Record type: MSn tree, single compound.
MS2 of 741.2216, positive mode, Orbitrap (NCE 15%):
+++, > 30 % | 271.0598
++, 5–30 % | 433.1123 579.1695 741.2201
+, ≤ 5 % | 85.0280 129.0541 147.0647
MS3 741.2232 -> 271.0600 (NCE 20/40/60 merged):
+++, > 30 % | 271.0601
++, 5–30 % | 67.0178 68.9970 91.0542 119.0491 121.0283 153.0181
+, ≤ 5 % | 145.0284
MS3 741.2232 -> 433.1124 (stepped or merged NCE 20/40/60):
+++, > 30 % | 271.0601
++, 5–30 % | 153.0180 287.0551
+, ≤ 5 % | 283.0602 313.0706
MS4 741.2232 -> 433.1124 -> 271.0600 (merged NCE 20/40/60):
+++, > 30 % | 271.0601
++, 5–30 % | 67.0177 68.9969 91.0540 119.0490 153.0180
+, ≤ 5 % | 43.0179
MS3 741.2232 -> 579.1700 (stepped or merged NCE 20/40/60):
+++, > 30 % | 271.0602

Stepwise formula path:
C33H41O19+ -(C18H30O14)-> C15H11O5+
C33H41O19+ -(C12H20O9)-> C21H21O10+ -(C6H10O5)-> C15H11O5+
C33H41O19+ -(C6H10O5)-> C27H31O14+
How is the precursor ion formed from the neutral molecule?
[M+H]+
Formula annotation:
C33H40O19
Chemotaxonomic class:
Phenylpropanoids and polyketides > Flavonoids
Putative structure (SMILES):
CC1OC(OC2C(Oc3cc(O)c4c(=O)cc(-c5ccc(O)cc5)oc4c3)OC(COC3OC(CO)C(O)C(O)C3O)C(O)C2O)C(O)C(O)C1O
